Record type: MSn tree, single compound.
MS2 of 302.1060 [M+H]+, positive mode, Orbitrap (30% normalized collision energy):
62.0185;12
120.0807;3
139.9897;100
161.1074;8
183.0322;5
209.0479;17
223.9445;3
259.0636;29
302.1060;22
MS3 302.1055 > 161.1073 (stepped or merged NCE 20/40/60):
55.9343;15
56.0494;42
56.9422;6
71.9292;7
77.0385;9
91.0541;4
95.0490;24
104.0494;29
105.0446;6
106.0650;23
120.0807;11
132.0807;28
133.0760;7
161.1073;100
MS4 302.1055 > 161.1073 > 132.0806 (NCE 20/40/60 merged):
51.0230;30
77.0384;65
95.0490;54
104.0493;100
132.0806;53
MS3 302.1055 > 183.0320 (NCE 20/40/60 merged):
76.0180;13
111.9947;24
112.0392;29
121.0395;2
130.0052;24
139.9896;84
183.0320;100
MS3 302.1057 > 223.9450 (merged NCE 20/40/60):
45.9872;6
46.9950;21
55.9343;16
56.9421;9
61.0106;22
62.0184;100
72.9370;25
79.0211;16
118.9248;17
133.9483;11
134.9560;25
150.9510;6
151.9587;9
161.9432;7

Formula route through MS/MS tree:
C16H17ClN3O+ -(C6H4ClNO)-> C10H13N2+ -(CH3N)-> C9H10N+
C16H17ClN3O+ -(C8H9N)-> C8H8ClN2O+
Which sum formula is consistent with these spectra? C16H16ClN3O. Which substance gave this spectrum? 1-(2-CHLORONICOTINOYL)-4-PHENYLPIPERAZINE. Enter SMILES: O=C(c1cccnc1Cl)N1CCN(c2ccccc2)CC1.
